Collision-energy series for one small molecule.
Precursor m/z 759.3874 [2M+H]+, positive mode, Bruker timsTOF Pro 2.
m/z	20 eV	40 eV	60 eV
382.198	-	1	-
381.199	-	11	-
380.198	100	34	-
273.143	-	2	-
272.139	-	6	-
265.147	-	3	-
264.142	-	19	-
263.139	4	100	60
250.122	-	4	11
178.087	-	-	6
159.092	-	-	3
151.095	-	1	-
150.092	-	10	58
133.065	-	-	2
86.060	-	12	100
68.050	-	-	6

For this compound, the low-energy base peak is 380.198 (C22H26N3O3+) and the high-energy base peak is 86.060 (C4H8NO+).
What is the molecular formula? C22H25N3O3
2D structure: COc1ccc(C(CNC(=O)C2CC(O)CN2)c2c[nH]c3ccccc23)cc1
